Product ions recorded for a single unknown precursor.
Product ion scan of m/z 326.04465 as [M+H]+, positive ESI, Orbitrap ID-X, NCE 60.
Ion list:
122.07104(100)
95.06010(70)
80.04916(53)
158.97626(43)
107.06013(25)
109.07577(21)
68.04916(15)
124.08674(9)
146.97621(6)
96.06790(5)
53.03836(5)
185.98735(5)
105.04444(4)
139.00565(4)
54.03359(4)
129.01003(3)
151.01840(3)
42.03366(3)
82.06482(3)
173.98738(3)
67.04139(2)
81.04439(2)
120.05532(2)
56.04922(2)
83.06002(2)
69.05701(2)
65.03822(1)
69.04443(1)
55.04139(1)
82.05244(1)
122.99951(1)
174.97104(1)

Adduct [M+H]+ -> M = 326.04465 - 1.0073 = 325.0374 Da
The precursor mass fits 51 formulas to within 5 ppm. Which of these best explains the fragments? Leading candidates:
C7H10Cl2FN9O +1.3 ppm, 97%
C10H13F2N3O3S2 +2.3 ppm, 96%
C14H13Cl2N3O2 -3.4 ppm, 98%
C6H12F4N5O2PS -3.6 ppm, 97%
Of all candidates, C14H13Cl2N3O2 explains the product ions best (-3.4 ppm, RDBE 9).
Key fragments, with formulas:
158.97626 C7H5Cl2+, loss of C7H9N3O2
146.97621 C6H5Cl2+, loss of C8H9N3O2
124.08674 C6H10N3+, loss of C8H4Cl2O2
122.07104 C6H8N3+, loss of C8H6Cl2O2
109.07577 C6H9N2+, loss of C8H5Cl2NO2
107.06013 C6H7N2+, loss of C8H7Cl2NO2
95.06010 C5H7N2+, loss of C9H7Cl2NO2
80.04916 C5H6N+, loss of C9H8Cl2N2O2
68.04916 C4H6N+, loss of C10H8Cl2N2O2
Annotated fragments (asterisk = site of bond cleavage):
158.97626 *C(*)c1cc(Cl)cc(Cl)c1
146.97621 *c1cc(Cl)cc(Cl)c1
124.08674 *N1CCc2[nH]ncc2C1
122.07104 *N1CCc2[nH]ncc2C1
All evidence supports C14H13Cl2N3O2 with the connectivity O=C(C(O)c1cc(Cl)cc(Cl)c1)N1CCc2[nH]ncc2C1.
